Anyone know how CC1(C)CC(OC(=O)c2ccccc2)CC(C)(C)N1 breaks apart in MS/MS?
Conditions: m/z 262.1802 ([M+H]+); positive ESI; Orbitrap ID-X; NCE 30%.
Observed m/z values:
58.0648 | 100 C3H8N+
81.0695 | 8 C6H9+
84.0804 | 7 C5H10N+
105.0331 | 2 C7H5O+
123.1164 | 21 C9H15+
140.1430 | 14 C9H18N+
262.1804 | 14 C16H24NO2+
